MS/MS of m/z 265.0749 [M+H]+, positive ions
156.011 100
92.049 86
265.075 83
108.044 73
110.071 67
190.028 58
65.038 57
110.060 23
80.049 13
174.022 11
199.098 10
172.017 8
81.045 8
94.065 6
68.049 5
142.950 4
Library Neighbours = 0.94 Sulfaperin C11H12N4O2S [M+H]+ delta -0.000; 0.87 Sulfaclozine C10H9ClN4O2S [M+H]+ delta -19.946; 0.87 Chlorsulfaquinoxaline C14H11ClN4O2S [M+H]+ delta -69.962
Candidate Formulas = C11H12N4O2S (-1.8 ppm), C8H10F2N4O4 (+2.3 ppm), C10H16O6S (+3.3 ppm), C6H15F2N2O5P (-3.9 ppm), C19H8N2 (-4.3 ppm); 18 CHNOPSFCl formulas within 5 ppm
Formula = C11H12N4O2S
Class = Benzenoids > Benzene and substituted derivatives > Benzenesulfonamides
Smiles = n1c(C)ccnc1NS(=O)(=O)c1ccc(N)cc1
Name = sulfamerazine
Instrument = Orbitrap ID-X
Collision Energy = stepped or merged NCE 20/30/60
